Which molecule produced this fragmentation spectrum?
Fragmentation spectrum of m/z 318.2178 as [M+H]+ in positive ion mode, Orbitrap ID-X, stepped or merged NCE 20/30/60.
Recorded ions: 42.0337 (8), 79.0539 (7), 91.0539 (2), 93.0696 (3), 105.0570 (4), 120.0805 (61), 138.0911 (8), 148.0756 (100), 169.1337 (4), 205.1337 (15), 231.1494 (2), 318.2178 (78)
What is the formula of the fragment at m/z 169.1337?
C9H17N2O+
Formula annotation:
C18H27N3O2
SMILES:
CN(C)c1cccc(C(=O)N2CCCN(C3CCOC3)CC2)c1
